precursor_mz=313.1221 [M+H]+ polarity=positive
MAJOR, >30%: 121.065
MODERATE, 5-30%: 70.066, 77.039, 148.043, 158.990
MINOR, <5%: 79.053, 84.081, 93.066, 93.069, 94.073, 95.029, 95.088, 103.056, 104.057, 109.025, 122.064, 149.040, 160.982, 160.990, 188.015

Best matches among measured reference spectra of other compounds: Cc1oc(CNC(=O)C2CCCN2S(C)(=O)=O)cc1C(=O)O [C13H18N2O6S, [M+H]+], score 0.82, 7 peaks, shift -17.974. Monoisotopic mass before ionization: 312.1144. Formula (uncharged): C14H20N2O4S. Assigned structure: CS(=O)(=O)N1CCCC1C(=O)NC1CCCc2occc21. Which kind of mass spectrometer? Bruker timsTOF Pro 2. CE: 40 eV. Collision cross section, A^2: 167.6.
